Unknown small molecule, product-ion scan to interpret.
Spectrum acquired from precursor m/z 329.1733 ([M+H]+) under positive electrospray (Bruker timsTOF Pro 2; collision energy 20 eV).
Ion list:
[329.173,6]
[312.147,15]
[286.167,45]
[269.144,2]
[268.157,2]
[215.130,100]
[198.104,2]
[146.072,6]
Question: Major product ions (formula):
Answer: 312.147 C16H18N5O2+, 286.167 C15H20N5O+, 215.130 C12H15N4+
Question: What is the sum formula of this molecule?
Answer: C16H20N6O2
Question: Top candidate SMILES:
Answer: CC(NC(N)=O)C(=O)N1CCCC1c1nc(-c2ccccc2)n[nH]1
